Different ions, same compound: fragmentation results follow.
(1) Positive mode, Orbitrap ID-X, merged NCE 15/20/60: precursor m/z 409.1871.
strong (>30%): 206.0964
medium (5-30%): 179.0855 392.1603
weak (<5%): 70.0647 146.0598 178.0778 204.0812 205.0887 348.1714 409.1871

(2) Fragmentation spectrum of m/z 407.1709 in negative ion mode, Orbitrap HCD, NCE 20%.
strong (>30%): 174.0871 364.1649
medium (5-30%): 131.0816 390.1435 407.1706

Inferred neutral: 408.1798 from 409.1871 as [M+H]+; 408.1782 from 407.1709 as [M-H]-
Formula: C22H24N4O4
Fragments: from the [M-H]- precursor, 390.1435 C22H20N3O4-; 364.1649 C21H22N3O3-; 174.0871 C6H12N3O3-; 131.0816 C5H11N2O2-
Smiles: C(=O)(O)C(CCCNC(N)=O)NC(=O)Cn1c(-c2ccccc2)cc2ccccc21
Name: EiM08-07336
